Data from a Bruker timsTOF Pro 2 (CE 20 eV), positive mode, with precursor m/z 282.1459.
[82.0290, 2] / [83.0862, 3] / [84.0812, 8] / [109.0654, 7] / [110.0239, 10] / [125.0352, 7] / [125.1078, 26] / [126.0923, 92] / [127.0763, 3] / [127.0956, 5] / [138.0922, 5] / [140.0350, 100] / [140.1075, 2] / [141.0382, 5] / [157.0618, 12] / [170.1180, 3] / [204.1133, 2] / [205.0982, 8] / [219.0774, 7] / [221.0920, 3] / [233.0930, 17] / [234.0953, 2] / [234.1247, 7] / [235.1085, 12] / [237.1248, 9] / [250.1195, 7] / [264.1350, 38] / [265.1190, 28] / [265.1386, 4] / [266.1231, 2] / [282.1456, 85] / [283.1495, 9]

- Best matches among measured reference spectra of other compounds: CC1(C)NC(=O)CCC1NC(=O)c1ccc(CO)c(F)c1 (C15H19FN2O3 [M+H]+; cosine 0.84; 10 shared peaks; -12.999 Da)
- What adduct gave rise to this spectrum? [M+H]+
- Which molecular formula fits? C13H19N3O4
- Deduced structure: COCc1nocc1C(=O)NC1CCC(=O)NC1(C)C
